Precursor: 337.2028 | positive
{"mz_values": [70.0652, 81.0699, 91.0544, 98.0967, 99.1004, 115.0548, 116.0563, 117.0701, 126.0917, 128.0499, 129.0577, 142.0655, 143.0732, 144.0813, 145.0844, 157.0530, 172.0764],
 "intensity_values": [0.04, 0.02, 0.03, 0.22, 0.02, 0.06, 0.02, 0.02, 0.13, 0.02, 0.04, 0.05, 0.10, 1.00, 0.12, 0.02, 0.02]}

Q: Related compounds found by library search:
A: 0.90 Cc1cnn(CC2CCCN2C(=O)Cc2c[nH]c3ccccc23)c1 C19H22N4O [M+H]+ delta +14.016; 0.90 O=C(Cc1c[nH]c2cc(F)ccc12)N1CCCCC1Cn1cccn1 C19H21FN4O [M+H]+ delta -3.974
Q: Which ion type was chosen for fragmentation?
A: [M+H]+
Q: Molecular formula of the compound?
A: C20H24N4O
Q: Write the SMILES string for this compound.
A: Cc1ccc2c(CC(=O)N3CCCCC3Cn3cccn3)c[nH]c2c1
Q: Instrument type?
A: Bruker timsTOF Pro 2
Q: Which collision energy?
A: 60 eV
Q: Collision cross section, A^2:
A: 178.7
